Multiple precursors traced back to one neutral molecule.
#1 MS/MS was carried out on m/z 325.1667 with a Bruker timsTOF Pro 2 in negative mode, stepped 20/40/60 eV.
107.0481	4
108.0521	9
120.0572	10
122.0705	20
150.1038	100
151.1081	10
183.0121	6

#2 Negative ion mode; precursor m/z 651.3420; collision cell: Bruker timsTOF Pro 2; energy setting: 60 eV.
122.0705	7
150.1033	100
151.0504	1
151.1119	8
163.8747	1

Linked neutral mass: 326.1740 from 325.1667 as [M-H]-; 326.1746 from 651.3420 as [2M-H]-
Empirical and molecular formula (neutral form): C18H22N4O2
Formula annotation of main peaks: from the [2M-H]- precursor, 150.1033 C8H12N3-, 122.0705 C6H8N3-
Top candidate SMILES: Cn1c(CN2Cc3ccccc3C(C(=O)O)C2)nnc1C1CCC1
